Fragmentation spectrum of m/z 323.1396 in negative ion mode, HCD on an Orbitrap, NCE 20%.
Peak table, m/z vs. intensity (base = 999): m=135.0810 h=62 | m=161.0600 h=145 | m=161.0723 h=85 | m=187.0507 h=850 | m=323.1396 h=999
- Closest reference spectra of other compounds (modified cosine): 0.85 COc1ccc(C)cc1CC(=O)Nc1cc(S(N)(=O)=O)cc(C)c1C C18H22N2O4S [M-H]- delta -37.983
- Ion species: [M-H]-
- Best-fit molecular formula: C19H20N2O3
- Main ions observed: 187.0507 C10H7N2O2-; 161.0600 C10H9O2-; 135.0810 C9H11O-
- m/z 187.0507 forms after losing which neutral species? C9H12O
- Note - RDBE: 11
- SMILES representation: COc1cc(CC(=O)Nc2cccc3c2CCNC3=O)ccc1C
